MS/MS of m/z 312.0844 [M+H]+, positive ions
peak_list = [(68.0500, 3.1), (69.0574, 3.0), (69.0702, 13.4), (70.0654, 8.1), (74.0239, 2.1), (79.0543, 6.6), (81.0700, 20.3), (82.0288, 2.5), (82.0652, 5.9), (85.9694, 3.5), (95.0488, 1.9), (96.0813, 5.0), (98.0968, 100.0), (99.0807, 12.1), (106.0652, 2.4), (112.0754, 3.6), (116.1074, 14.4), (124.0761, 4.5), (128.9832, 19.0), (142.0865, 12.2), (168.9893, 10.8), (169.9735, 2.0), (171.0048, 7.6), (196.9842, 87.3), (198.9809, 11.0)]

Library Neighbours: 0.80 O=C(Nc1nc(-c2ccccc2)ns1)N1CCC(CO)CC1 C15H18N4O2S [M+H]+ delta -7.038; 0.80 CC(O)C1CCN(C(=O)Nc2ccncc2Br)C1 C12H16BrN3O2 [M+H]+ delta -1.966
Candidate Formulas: C13H17N3O2S2 (+2.9 ppm), C11H8F3N7O (+9.3 ppm), C7H13F4N3O6 (+9.9 ppm); 59 CHNOPSFCl formulas within 10 ppm
Formula: C13H17N3O2S2
Precursor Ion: C13H18N3O2S2+
Diagnostic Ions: 70.0654 = pyrrolinium (proline/pyrrolidine immonium)
Name: 3-(1-hydroxyethyl)-N-{5-methylthieno[2,3-d][1,3]thiazol-2-yl}pyrrolidine-1-carboxamide
Smiles: Cc1cc2sc(NC(=O)N3CCC(C(C)O)C3)nc2s1
Instrument: Bruker timsTOF Pro 2
Collision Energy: 40 eV
Ccs: 174.0
